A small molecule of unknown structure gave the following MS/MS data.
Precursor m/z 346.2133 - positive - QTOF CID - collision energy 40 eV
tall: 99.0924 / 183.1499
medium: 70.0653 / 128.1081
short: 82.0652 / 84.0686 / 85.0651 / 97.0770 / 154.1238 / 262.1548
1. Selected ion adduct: [M+H]+
2. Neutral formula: C19H27N3O3
3. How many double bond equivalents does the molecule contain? 8
4. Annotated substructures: amide, tertiary amine, benzene ring, piperazine
5. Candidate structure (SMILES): CC(C)CC(=O)N1CCN(CC(=O)N2CCOc3ccccc32)CC1
